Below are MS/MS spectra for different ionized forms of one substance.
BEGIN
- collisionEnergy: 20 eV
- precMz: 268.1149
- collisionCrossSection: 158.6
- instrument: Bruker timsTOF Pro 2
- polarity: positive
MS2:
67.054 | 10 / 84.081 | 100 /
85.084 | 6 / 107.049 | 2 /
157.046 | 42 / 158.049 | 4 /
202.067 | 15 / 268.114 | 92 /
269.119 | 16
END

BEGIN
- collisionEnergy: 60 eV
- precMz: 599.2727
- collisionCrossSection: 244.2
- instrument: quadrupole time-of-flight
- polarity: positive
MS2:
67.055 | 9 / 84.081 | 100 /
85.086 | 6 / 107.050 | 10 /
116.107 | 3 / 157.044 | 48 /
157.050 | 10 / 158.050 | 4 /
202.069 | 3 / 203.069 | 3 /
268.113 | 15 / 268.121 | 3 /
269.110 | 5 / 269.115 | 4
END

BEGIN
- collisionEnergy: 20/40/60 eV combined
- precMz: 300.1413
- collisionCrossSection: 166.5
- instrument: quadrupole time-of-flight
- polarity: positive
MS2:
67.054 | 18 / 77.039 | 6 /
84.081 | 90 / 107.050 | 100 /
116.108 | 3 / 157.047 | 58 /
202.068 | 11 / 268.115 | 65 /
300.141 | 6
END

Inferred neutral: 299.1338 from 268.1149 as [M+H-CH3OH]+, 299.1327 from 599.2727 as [2M+H]+, 299.1340 from 300.1413 as [M+H]+
formula	C15H19F2NO3
fragments	from the [M+H-CH3OH]+ precursor, 202.067 C9H10F2NO2+, 157.046 C8H7F2O+, 84.081 C5H10N+, 67.054 C5H7+
smiles	COCC1CCC1NC(=O)Cc1ccc(OC(F)F)cc1
